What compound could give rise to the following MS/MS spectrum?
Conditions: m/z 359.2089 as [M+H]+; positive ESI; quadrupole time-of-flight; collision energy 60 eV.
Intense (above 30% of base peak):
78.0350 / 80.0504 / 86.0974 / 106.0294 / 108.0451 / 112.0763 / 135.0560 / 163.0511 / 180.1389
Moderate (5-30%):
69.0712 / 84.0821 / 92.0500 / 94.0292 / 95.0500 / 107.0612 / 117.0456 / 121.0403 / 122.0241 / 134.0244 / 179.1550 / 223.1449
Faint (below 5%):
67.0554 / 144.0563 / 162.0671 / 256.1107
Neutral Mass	358.2005
Precursor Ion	C19H27N4O3+
Fragments	163.0511 C8H7N2O2+, 112.0763 C6H10NO+, 108.0451 C6H6NO+, 106.0294 C6H4NO+, 80.0504 C5H6N+
Formula	C19H26N4O3
Rdbe	9
Smiles	CNC(=O)c1ccc(C(=O)NC2CCC(C(=O)N3CCCCC3)C2)cn1
Name	N2-methyl-N5-[(1S,3R)-3-(piperidine-1-carbonyl)cyclopentyl]pyridine-2,5-dicarboxamide
